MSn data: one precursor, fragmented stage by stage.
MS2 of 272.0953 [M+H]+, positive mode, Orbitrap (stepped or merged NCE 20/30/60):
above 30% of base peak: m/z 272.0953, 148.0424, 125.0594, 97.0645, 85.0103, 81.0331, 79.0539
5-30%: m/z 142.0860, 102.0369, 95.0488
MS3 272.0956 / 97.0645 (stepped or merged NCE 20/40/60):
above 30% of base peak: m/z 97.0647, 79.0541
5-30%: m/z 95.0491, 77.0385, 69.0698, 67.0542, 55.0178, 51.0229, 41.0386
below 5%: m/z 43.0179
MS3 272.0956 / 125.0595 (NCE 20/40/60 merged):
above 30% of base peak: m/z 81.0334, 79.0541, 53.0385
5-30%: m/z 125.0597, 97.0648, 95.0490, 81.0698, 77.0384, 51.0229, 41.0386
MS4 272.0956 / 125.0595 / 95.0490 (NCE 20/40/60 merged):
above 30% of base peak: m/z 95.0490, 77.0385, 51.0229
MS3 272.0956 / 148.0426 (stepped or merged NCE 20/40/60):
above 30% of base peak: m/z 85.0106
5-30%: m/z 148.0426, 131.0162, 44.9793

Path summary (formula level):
C12H18NO4S+, minus C6H9NO3S gives C6H9O+
C12H18NO4S+, minus C5H9NO2S gives C7H9O2+, minus CH2O gives C6H7O+
C12H18NO4S+, minus C7H8O2 gives C5H10NO2S+
Which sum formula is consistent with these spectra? C12H17NO4S. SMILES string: C1(NC(=O)C2CC3CCC2O3)CSC(C(=O)O)C1.
